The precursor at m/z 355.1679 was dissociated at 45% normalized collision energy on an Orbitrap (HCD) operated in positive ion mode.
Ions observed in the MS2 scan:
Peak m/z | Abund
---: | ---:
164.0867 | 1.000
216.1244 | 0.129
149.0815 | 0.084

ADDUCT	[M+H]+
NEUTRAL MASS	354.1604
CANDIDATE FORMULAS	C18H19FN6O (+0.5 ppm), C14H24F2N2O6 (+1.1 ppm), C15H20F2N6O2 (-2.7 ppm), C15H25F3N2O2S (+4.9 ppm); 32 CHNOPSFCl formulas within 5 ppm
FORMULA	C18H19FN6O
FRAGMENTS	216.1244 C11H14N5+; 164.0867 C10H11FN+; 149.0815 C7H9N4+
SMILES	CCc1cc(NC2CCCN(c3ccccc3F)C2=O)n2ncnc2n1
